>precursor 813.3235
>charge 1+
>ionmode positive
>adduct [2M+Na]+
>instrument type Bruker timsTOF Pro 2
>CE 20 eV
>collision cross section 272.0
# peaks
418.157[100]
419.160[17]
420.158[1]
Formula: C22H25N3O2S.
